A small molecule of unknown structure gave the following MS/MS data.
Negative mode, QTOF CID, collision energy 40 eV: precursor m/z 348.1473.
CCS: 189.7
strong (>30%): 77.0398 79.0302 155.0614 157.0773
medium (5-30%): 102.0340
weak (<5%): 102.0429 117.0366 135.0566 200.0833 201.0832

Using [M-H]-, the arithmetic 348.1473 + 1.0073 gives 349.1546 Da for M.
55 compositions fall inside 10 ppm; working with C19H19N5O2 (+2.0 ppm; RDBE 13).
Interpretation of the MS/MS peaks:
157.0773 C10H9N2-, loss of C9H9N3O2
155.0614 C10H7N2-, loss of C9H11N3O2
117.0366 C8H5O-, loss of C11H13N5O
102.0340 C7H4N-, loss of C12H14N4O2
79.0302 C4H3N2-, loss of C15H15N3O2
77.0398 C6H5-, loss of C13H13N5O2
Fragment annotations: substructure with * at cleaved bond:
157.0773 *C(c1ccccc1)n1cccn1
155.0614 *C(c1ccccc1)n1cccn1
117.0366 *C(=O)C(*)c1ccccc1
79.0302 *C(*)n1cccn1
The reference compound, c1ccccc1C(C(=O)NCc1ccc(NC(N)=O)cc1)n1cccn1, has the formula C19H19N5O2.
Some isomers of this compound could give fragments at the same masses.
